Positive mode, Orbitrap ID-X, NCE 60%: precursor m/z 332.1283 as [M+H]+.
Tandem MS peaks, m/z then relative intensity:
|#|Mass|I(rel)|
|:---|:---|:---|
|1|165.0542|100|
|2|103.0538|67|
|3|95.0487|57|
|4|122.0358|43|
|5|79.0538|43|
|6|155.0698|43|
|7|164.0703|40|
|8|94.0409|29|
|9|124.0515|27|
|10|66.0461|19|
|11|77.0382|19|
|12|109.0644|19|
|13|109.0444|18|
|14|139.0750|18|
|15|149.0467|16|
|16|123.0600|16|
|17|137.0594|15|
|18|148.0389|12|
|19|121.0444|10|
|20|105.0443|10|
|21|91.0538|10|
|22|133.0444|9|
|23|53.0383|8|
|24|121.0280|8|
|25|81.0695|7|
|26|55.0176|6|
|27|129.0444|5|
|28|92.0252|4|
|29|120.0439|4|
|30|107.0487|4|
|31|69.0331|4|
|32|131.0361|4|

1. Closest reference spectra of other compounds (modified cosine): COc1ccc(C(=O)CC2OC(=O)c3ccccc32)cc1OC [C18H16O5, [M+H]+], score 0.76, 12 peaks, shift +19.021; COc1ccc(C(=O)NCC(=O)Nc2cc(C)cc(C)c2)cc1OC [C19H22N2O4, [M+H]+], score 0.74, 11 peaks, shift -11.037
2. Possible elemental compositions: C19H19F2NS (+1.2 ppm), C18H18FNO4 (-2.9 ppm), C9H20F2N5O4P (-3.2 ppm); 30 CHNOPSFCl formulas within 5 ppm
3. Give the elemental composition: C18H18FNO4
4. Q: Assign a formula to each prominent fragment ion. 165.0542 C9H9O3+, 164.0703 C9H10NO2+, 124.0515 C7H8O2+, 122.0358 C7H6O2+, 103.0538 C8H7+, 95.0487 C6H7O+, 94.0409 C6H6O+, 79.0538 C6H7+
5. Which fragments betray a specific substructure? 109.0444 = fluorobenzyl, 77.0382 = phenyl
6. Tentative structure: COc1ccc(C(=O)NC2(c3ccccc3F)COC2)cc1OC
